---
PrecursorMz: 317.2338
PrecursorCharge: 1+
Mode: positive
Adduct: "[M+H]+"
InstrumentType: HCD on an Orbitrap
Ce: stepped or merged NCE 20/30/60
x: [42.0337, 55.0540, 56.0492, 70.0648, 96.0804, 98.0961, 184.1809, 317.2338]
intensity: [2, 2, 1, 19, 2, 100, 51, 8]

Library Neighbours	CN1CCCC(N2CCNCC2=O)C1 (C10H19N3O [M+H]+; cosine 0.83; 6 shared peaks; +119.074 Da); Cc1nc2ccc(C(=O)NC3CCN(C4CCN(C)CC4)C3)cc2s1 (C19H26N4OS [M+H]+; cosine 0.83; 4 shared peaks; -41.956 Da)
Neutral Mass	316.2263
Formula	C18H28N4O
Groups	tertiary amine; urea; benzene ring; piperidine; piperazine
Smiles	CN1CCCC(N2CCN(C(=O)NCc3ccccc3)CC2)C1
